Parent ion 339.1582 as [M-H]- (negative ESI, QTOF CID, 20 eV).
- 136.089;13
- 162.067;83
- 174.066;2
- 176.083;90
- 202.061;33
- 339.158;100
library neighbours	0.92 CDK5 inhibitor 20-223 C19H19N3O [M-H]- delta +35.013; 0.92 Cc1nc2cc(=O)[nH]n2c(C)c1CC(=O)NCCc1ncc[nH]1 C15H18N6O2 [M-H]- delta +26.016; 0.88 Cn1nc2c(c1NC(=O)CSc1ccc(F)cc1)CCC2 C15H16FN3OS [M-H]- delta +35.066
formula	C17H20N6O2
groups	amide, imidazole, pyrazole, pyrimidine
smiles	O=C(Cc1c(C)nc2cc(=O)[nH]n2c1C)NC1CC(c2ncc[nH]2)C1
